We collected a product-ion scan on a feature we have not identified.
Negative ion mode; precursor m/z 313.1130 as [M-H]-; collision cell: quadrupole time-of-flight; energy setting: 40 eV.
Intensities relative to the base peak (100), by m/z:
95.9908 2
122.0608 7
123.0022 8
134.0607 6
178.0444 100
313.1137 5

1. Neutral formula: C16H18N4OS
2. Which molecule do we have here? 2-[({2-ethylthieno[2,3-d]pyrimidin-4-yl}amino)methyl]-3,5-dimethyl-1,4-dihydropyridin-4-one
3. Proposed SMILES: CCc1nc(NCc2[nH]cc(C)c(=O)c2C)c2ccsc2n1
